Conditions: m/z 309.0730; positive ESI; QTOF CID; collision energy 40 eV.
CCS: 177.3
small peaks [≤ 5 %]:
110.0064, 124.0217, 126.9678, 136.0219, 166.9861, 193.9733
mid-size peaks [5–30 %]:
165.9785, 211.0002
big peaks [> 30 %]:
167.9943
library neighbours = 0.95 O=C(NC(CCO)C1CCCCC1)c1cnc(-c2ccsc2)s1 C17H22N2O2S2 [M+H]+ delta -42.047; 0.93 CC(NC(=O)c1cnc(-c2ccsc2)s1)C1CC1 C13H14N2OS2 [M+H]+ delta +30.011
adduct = [M+H]+
neutral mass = 308.0653
formula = C14H16N2O2S2
precursor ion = C14H17N2O2S2+
fragments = 211.0002 C8H7N2OS2+, 193.9733 C8H4NOS2+, 167.9943 C7H6NS2+, 165.9785 C7H4NS2+
smiles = COCC(NC(=O)c1cnc(-c2ccsc2)s1)C1CC1
